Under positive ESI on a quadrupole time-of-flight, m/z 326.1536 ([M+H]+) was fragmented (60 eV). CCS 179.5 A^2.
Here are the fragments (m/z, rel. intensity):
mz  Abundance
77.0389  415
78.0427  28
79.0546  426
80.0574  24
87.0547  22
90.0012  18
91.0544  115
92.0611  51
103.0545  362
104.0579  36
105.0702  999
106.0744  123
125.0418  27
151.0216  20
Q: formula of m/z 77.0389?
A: C6H5+
Q: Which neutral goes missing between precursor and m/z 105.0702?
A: C7H15N3O3S
Q: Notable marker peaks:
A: 77.0389 = phenyl
Q: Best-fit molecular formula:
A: C15H23N3O3S
Q: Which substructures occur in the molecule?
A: sulfonamide, urea, benzene ring
Q: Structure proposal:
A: Cc1ccc(C)c(S(=O)(=O)NCCNC(=O)NCC2CC2)c1
